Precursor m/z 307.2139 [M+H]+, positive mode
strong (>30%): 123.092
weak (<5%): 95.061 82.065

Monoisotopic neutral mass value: 306.2056. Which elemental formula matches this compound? C16H26N4O2. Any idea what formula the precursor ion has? C16H27N4O2+. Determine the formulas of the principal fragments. 123.092 C7H11N2+, 95.061 C5H7N2+. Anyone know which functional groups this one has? amide, tertiary amine, piperazine, pyrazole. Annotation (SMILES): CCc1nn(C)cc1CN1CCN(C(=O)C2CCCO2)CC1. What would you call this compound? 1-[(3-ethyl-1-methyl-1H-pyrazol-4-yl)methyl]-4-(oxolane-2-carbonyl)piperazine. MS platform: Bruker timsTOF Pro 2. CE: 40 eV. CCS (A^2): 178.3.
